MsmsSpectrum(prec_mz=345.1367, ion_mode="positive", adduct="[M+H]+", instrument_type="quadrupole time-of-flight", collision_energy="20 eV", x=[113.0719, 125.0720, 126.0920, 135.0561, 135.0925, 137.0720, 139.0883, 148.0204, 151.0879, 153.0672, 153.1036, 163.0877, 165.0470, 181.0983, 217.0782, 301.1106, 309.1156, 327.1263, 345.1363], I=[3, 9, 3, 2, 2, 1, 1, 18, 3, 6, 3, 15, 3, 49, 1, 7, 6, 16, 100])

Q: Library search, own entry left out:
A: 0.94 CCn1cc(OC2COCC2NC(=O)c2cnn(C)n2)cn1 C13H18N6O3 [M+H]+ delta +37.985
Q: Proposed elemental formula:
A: C17H17FN4O3
Q: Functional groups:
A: amide, nitrile, benzene ring, pyrazole, aryl fluoride
Q: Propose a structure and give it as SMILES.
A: O(c1cnn(CC)c1)C1COCC1NC(=O)c1ccc(F)c(C#N)c1
